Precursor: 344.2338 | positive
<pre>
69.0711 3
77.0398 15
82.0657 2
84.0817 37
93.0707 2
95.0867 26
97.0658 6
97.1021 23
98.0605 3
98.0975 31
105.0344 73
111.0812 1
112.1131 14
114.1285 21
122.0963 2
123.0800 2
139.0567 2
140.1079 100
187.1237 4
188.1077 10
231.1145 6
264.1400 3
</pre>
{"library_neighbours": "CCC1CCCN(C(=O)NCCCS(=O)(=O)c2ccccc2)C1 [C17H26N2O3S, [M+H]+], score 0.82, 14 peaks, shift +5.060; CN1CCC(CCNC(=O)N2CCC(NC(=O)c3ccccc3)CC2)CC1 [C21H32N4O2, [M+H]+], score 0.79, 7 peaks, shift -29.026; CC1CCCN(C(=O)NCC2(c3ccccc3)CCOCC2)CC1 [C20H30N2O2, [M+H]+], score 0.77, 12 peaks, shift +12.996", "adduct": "[M+H]+", "formula": "C20H29N3O2", "fragments": "140.1079 C8H14NO+; 105.0344 C7H5O+; 98.0975 C6H12N+; 95.0867 C7H11+; 84.0817 C5H10N+", "diagnostic_ions": "105.0344 = benzoyl; 84.0817 = tetrahydropyridinium (piperidine type); 77.0398 = phenyl", "smiles": "C1CN(C(=O)c2ccccc2)CCC1NC(=O)N1CCCC1C(C)C", "name": "N-(1-benzoylpiperidin-4-yl)-2-(propan-2-yl)pyrrolidine-1-carboxamide", "instrument": "Bruker timsTOF Pro 2", "collision_energy": "40 eV", "ccs": "183.9"}
